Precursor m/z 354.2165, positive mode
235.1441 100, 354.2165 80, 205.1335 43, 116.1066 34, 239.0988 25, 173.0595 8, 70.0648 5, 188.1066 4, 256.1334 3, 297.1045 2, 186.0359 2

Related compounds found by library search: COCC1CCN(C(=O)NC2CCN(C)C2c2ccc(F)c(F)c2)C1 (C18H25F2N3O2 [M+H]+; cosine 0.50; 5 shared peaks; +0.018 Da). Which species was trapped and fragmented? [M+H]+. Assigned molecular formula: C21H27N3O2. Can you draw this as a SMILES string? CCC(CC)(CO)CNc1ncccc1C(=O)N1CCc2ccccc21. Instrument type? Orbitrap ID-X. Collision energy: 20% (normalized).
